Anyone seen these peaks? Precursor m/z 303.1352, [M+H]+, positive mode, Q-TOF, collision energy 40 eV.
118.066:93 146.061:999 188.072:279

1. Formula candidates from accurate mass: C14H23O5P (-1.3 ppm), C16H18N2O4 (+4.2 ppm), C16H18F4O (-4.8 ppm); 38 CHNOPSFCl formulas within 10 ppm
2. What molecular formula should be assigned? C16H18N2O4
3. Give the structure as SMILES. C1C(NC(=O)c2ccc3c(c2)CCN3C(C)=O)CC1C(=O)O
